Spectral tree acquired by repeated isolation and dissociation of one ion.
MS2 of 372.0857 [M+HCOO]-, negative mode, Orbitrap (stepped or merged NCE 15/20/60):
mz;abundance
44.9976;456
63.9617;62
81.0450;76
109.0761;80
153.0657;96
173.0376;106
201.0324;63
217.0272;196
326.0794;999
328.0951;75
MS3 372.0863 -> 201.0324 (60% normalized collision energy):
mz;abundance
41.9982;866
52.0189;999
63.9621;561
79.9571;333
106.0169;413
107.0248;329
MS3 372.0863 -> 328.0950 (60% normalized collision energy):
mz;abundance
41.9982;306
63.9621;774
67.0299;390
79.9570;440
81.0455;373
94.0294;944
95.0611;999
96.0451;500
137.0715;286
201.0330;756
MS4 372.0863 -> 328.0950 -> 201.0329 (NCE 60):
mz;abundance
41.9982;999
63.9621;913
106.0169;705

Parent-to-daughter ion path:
C14H18N3O7S- -(C7H9NO4)-> C7H9N2O3S-
C14H18N3O7S- -(CO2)-> C13H18N3O5S- -(C6H9NO2)-> C7H9N2O3S-
Candidate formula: C13H17N3O5S. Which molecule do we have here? (3,5-DIMETHYL-4-ISOXAZOLYL)METHYL 2-ETHYL-5-METHYL-2H-1,2,6-THIADIAZINE-4-CARBOXYLATE 1,1-DIOXIDE. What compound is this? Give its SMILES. CCN1C=C(C(=O)OCc2c(C)noc2C)C(C)=NS1(=O)=O.
